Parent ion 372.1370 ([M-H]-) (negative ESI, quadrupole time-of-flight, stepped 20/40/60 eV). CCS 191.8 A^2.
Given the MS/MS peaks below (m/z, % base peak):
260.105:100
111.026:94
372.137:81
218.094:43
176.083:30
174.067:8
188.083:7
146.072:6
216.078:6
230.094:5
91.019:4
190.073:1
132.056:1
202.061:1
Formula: C19H20FN3O4
Name: 3,5-diacetamido-N-[2-(2-fluorophenoxy)ethyl]benzamide
Smiles: CC(=O)Nc1cc(NC(C)=O)cc(C(=O)NCCOc2ccccc2F)c1
